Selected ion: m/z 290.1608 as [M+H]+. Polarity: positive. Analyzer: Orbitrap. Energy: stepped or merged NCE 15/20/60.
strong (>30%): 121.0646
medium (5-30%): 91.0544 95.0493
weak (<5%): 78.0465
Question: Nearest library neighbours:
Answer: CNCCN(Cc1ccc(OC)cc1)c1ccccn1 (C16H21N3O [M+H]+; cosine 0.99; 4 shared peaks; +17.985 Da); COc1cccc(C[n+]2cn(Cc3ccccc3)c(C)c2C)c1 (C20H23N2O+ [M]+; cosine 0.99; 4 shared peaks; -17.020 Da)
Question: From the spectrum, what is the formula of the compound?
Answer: C14H19N5O2
Question: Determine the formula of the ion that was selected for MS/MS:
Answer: C14H20N5O2+
Question: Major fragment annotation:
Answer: 121.0646 C8H9O+, 95.0493 C6H7O+, 91.0544 C7H7+, 78.0465 C6H6+
Question: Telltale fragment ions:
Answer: 121.0646 = methoxybenzyl, 91.0544 = benzyl/tropylium
Question: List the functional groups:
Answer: methoxy; benzene ring
Question: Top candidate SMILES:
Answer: C1COCCCN1c1nnnn1Cc1ccc(OC)cc1
